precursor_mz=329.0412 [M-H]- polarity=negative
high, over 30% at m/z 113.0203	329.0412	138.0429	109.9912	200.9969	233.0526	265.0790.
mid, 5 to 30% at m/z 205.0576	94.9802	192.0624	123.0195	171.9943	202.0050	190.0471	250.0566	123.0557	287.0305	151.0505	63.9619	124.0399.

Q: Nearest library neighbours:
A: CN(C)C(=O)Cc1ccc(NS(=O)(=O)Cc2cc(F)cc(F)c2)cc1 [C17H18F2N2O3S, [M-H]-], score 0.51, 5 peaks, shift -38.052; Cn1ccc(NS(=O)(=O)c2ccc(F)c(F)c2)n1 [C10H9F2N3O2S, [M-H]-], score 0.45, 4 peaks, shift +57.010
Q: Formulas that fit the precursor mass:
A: C10H17Cl2FN4OS (+0.2 ppm), C13H12F2N2O4S (-0.3 ppm), C10H11ClN6O5 (+1.6 ppm), C8H13ClF2N6O2S (+2.3 ppm); 52 CHNOPSFCl formulas within 5 ppm
Q: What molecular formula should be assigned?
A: C13H12F2N2O4S
Q: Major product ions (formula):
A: 265.0790 C13H11F2N2O2-, 233.0526 C12H7F2N2O-, 205.0576 C11H7F2N2-, 200.9969 C6H5N2O4S-, 192.0624 C11H8F2N-, 171.9943 C5H4N2O3S-, 138.0429 C6H6N2O2-, 113.0203 C6H3F2-
Q: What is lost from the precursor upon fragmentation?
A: O2S (sulfur dioxide) to 265.0790
Q: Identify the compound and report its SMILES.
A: Fc1cc(F)cc(CN2C=C(C(=O)OC)C(C)=NS2(=O)=O)c1
Q: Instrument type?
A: Orbitrap ID-X
Q: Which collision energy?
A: 30% (normalized)
